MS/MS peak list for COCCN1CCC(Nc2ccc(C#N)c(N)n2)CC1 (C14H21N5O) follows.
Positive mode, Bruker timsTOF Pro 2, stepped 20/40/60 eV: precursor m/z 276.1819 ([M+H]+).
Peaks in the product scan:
Ion m/z | norm. int.
----- | -----
142.1232 | 999
276.1822 | 262
110.0964 | 75
88.0757 | 75
84.0807 | 63
98.0964 | 31
114.0913 | 27
82.0652 | 27
Collision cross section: 167.4
